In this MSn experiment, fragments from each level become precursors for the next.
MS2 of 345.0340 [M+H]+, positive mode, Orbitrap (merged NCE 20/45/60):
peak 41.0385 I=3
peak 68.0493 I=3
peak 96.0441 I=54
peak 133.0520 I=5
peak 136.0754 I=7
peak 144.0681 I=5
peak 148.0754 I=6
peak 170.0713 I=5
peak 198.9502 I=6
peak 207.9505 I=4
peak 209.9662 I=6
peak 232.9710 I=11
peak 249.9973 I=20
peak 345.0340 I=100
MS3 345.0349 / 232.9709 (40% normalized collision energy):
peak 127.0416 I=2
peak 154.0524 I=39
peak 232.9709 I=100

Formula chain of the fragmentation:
C15H14BrN4O+, minus C5H8N2O gives C10H6BrN2+
Q: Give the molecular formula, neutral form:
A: C15H13BrN4O
Q: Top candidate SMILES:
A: N#Cc1cc(Br)cnc1N1CC(COc2cccnc2)C1
Q: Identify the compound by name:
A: 5-bromo-2-{3-[(pyridin-3-yloxy)methyl]azetidin-1-yl}pyridine-3-carbonitrile
